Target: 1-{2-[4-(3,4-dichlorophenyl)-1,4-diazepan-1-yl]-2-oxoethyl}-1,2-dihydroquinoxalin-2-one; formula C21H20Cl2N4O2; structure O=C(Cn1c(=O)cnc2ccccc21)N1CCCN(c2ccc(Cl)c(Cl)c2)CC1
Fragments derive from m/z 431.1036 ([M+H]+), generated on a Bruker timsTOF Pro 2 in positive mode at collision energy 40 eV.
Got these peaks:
131.0608[75%] [C8H7N2+]
159.0558[100%] [C9H7N2O+]
187.0507[76%]
217.0294[3%] [C9H11Cl2N2+]
245.0604[14%] [C11H15Cl2N2+]
CCS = 196.3
